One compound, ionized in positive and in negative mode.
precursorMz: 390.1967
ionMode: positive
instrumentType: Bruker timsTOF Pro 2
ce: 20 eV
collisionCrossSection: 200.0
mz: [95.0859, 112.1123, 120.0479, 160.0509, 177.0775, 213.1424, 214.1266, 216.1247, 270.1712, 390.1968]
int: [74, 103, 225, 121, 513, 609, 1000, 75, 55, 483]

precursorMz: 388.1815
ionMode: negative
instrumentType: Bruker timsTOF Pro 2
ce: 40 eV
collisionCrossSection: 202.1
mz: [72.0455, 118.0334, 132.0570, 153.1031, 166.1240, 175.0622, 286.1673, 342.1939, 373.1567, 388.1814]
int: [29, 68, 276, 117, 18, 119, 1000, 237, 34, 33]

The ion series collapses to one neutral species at 389.1894 from 390.1967 as [M+H]+, 389.1888 from 388.1815 as [M-H]-.
1. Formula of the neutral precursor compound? C19H27N5O2S
2. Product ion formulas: from the [M+H]+ precursor, 214.1266 C11H20NOS+, 213.1424 C11H21N2S+, 177.0775 C8H9N4O+, 160.0509 C8H6N3O+, 120.0479 C4H10NOS+
3. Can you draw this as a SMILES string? CSC(C)C(=O)NC1(CNC(=O)c2cnc3c(c2)ncn3C)CCCCC1
4. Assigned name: 3-methyl-N-({1-[2-(methylsulfanyl)propanamido]cyclohexyl}methyl)-3H-imidazo[4,5-b]pyridine-6-carboxamide
